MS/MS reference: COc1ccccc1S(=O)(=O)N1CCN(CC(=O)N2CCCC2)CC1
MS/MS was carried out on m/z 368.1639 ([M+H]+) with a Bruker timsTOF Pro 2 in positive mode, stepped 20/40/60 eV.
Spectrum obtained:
mz,intensity
70.066,3
77.039,11
79.055,4
83.060,4
91.055,4
97.076,44
99.092,7
121.065,15
171.012,6
269.096,100
271.094,6
368.165,85
